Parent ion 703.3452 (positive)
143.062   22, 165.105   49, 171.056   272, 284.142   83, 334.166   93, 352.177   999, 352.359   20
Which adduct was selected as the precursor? [2M+H]+. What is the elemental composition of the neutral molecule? C19H21N5O2. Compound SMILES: O=C(NC1CC(Cn2cccn2)CC1O)c1cccc(-c2ccn[nH]2)c1. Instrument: Bruker timsTOF Pro 2. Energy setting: stepped 20/40/60 eV. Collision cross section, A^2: 274.5.
